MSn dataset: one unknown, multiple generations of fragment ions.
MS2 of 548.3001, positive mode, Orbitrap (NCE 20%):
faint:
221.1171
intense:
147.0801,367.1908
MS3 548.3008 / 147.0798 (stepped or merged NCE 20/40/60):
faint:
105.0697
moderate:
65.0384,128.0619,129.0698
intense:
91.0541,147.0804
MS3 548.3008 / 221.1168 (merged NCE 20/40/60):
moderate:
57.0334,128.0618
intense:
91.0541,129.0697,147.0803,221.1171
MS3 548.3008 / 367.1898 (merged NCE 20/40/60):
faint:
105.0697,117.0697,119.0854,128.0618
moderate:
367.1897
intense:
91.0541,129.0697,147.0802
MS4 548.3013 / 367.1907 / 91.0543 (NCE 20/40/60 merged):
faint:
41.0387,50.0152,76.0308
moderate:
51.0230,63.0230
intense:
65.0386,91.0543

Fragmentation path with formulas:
C33H42NO6+, minus C23H31NO5 gives C10H11O+
C33H42NO6+, minus C20H25NO3 gives C13H17O3+
C33H42NO6+, minus C10H15NO2 gives C23H27O4+, minus C16H20O4 gives C7H7+
{"adduct": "[M+NH4]+", "formula": "C33H38O6", "class": "Triradylcglycerols", "name": "Glycerol phenylbutyrate", "smiles": "O=C(CCCc1ccccc1)OCC(COC(=O)CCCc1ccccc1)OC(=O)CCCc1ccccc1"}
